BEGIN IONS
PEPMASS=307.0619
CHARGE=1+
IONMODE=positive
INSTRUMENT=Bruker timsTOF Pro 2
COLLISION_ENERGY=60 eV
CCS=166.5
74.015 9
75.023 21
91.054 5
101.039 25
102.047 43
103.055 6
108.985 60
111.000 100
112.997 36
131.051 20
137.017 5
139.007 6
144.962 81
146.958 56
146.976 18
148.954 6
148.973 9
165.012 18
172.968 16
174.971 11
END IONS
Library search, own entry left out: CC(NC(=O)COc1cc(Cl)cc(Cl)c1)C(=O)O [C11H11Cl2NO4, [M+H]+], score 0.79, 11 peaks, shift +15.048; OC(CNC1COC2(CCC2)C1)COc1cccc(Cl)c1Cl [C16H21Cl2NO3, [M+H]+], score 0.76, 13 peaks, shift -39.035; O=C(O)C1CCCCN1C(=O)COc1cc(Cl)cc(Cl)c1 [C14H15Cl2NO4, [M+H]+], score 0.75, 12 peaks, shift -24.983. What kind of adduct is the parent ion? [M+H]+. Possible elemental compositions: C12H16Cl2N2O3 (+2.7 ppm), C11H16ClN2O4P (+3.3 ppm), C11H10F4N4S (-5.2 ppm), C9H13F3O8 (-5.3 ppm), C12H15FO6S (-8.9 ppm); 77 CHNOPSFCl formulas within 10 ppm. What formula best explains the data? C12H16Cl2N2O3. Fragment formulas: 144.962 C6H3Cl2+; 111.000 C6H4Cl+; 108.985 C6H2Cl+. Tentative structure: CCNC(=O)NCC(O)COc1cccc(Cl)c1Cl.
